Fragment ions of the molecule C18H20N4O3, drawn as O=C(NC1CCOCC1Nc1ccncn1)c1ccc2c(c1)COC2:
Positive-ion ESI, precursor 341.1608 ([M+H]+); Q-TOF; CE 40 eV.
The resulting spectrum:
mass/charge,I
83.050,0.14
91.055,0.14
96.056,0.31
108.056,0.20
119.050,0.45
147.045,1.00
150.067,0.14
178.098,0.56
CCS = 190.5
